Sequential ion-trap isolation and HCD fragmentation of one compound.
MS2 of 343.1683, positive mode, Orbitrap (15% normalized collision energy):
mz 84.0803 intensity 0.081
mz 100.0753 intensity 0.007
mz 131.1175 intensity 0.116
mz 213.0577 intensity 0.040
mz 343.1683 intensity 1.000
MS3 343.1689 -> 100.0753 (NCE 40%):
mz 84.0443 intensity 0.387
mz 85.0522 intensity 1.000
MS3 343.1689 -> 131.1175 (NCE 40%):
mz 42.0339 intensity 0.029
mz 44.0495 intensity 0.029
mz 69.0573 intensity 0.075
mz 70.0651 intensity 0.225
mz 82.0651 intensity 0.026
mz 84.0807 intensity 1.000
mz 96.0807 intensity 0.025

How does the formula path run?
C16H27N2O4S+ -(C11H17NO3S)-> C5H10NO+
C16H27N2O4S+ -(C10H12O3S)-> C6H15N2O+
- Ionization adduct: [M+H]+
- Formula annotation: C16H26N2O4S
- Which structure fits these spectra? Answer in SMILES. O=S(C)(=O)c1ccc(C(C)NCC2(O)CCN(C)C2)cc1OC
